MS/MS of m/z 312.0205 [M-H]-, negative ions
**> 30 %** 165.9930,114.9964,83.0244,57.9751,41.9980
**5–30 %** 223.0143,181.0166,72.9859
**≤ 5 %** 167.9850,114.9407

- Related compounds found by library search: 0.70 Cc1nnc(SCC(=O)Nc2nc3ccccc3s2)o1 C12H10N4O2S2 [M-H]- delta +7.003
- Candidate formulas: C8H10F3N5OS2 (-0.4 ppm), C10H14ClFNO5P (-1.4 ppm), C12H12ClN3O3S (-3.2 ppm); 38 CHNOPSFCl formulas within 5 ppm
- Candidate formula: C12H12ClN3O3S
- What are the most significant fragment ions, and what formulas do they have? 114.9964 C3H3N2OS-, 83.0244 C3H3N2O-, 72.9859 CHN2S-, 57.9751 CNS-, 41.9980 CNO-
- Signature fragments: 41.9980 = cyanate
- Give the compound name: N-(3-chloro-4-methoxyphenyl)-2-[(5-methyl-1,3,4-oxadiazol-2-yl)sulfanyl]acetamide
- Assigned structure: COc1ccc(NC(=O)CSc2nnc(C)o2)cc1Cl
- Instrument: Orbitrap ID-X
- CE: NCE 60
